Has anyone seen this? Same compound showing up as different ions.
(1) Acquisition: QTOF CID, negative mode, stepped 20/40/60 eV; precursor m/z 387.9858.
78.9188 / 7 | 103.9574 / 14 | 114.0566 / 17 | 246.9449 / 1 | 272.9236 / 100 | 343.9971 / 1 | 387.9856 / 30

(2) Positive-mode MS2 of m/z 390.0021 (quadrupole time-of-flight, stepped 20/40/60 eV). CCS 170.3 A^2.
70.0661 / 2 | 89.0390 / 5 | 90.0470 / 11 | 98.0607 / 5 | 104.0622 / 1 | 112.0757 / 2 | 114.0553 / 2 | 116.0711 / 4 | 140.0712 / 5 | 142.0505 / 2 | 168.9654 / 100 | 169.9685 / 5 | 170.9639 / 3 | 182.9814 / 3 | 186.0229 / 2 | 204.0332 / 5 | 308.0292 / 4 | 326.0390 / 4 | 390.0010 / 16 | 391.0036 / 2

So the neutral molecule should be 388.9931 from 387.9858 as [M-H]-, 388.9948 from 390.0021 as [M+H]+.
formula	C14H16BrNO5S
fragments	from the [M+H]+ precursor, 204.0332 C7H10NO4S+, 168.9654 C7H6Br+, 140.0712 C7H10NO2+, 90.0470 C7H6+, 89.0390 C7H5+
smiles	OC(=O)C1CCN(C(=O)CS(=O)(=O)Cc2cccc(Br)c2)C1
